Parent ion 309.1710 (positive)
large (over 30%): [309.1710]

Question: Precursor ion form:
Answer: [M+H]+
Question: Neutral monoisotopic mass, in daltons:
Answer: 308.1637
Question: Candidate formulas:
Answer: C18H20N4O (0.0 ppm), C15H29FOS2 (-2.1 ppm), C17H24O5 (+4.4 ppm); 11 CHNOPSFCl formulas within 5 ppm
Question: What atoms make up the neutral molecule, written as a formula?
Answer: C18H20N4O
Question: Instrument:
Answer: Orbitrap ID-X
Question: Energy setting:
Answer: NCE 20%
